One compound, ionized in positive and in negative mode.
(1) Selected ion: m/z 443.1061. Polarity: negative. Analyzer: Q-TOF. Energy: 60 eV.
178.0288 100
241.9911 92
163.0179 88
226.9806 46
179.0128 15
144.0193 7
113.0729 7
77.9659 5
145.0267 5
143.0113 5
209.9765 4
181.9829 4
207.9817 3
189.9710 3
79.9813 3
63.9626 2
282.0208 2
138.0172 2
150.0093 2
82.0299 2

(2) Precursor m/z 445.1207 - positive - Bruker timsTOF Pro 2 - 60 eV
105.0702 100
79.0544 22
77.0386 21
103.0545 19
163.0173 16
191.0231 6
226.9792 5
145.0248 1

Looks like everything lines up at 444.1134 from 443.1061 as [M-H]-; 444.1134 from 445.1207 as [M+H]+ neutral.
{"formula": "C20H20F4N2O3S", "fragments": "from the [M-H]- precursor, 163.0179 C7H3F4-; 145.0267 C7H4F3-; 144.0193 C7H3F3-; 113.0729 C5H9N2O-; 77.9659 NO2S-", "smiles": "O=C1CC(CNS(=O)(=O)c2ccc(F)c(C(F)(F)F)c2)CN1CCc1ccccc1"}
